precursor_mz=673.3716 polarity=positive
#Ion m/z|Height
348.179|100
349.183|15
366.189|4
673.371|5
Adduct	[2M+Na]+
Formula	C18H23N5O
Fragments	348.179 C18H23N5NaO+
Instrument	Bruker timsTOF Pro 2
Collision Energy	20 eV
Ccs	262.9
